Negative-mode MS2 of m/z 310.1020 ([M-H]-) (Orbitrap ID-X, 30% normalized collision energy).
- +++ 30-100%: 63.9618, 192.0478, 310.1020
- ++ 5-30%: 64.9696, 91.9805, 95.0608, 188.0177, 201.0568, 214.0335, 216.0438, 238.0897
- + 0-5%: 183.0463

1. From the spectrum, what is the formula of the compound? C14H18FN3O2S
2. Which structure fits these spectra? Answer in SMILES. Cc1cc(C)n(CCNS(=O)(=O)Cc2cccc(F)c2)n1
